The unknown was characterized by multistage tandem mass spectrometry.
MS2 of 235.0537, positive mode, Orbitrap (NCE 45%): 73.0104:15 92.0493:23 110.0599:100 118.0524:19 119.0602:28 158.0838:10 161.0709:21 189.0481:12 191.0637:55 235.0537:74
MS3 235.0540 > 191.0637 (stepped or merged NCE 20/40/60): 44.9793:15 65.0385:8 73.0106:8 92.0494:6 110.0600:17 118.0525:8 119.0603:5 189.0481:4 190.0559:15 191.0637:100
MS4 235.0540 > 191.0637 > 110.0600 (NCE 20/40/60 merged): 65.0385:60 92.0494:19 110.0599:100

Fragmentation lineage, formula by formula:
C11H11N2O2S+ -(CO2)-> C10H11N2S+
adduct	[M+H]+
formula	C11H10N2O2S
smiles	Cc1nc(Cc2ccccn2)sc1C(=O)O
